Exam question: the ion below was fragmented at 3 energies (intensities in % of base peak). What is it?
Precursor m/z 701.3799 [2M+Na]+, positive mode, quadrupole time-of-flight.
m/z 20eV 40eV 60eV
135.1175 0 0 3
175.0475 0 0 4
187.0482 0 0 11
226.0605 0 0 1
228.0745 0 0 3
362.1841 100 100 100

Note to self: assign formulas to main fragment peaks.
362.1841 C20H25N3NaO2+; 187.0482 C8H8N2NaO2+
Empirical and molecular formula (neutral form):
C20H25N3O2
Structure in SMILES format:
COc1ccnc(C(=O)N(CCC#N)C23CC4CC(CC(C4)C2)C3)c1
Proposed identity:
N-(adamantan-1-yl)-N-(2-cyanoethyl)-4-methoxypyridine-2-carboxamide
